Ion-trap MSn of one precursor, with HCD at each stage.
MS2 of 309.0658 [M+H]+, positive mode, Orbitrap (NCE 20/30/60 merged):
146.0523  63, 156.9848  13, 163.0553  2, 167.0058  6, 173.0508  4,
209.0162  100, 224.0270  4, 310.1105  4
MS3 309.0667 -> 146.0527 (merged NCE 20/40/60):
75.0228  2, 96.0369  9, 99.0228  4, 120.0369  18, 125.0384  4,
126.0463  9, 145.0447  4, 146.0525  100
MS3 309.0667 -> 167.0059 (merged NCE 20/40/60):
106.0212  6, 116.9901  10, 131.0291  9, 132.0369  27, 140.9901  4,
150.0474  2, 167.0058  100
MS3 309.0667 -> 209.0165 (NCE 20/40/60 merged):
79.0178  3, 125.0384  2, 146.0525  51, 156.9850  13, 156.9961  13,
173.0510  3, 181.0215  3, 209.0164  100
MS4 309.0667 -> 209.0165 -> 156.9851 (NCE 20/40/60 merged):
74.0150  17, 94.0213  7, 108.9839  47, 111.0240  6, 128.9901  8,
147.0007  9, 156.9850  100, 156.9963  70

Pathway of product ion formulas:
C12H11ClFN6O+ -(C2H4ClN6O)-> C10H7F+
C12H11ClFN6O+ -(C3H6N6O)-> C9H5ClF+
C12H11ClFN6O+ -(CH4N6)-> C11H7ClFO+
Formula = C12H10ClFN6O
Smiles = Nc1nnnn1NCc1ccc(-c2ccc(F)c(Cl)c2)o1
